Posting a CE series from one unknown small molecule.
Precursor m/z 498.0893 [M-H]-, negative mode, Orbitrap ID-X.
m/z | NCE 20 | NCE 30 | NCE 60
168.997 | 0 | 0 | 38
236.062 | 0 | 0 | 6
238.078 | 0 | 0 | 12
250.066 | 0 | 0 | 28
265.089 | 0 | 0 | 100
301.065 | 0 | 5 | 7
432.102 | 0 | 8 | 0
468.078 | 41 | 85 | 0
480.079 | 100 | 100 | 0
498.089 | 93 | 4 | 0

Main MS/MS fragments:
480.079 C24H17Cl2FN5O-; 468.078 C23H17Cl2FN5O-
What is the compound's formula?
C24H20Cl2FN5O2
Elucidated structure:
Cc1cnc(Nc2ccc(F)cc2Cl)nc1-c1c[nH]c(C(=O)NC(CO)c2cccc(Cl)c2)c1
What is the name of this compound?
VX-11e
